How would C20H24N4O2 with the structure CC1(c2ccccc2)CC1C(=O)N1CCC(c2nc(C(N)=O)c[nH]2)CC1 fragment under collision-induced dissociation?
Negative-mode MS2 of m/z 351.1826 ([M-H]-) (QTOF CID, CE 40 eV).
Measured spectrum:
# peak_mz	Height %	assignment
351.187	4
193.110	100	C9H13N4O-
150.105	9	C8H12N3-
149.060	8
131.086	3	C10H11-
Collision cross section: 200.1
